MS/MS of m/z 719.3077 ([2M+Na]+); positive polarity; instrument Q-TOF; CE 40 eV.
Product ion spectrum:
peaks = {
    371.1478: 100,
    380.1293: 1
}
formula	C20H20N4O2
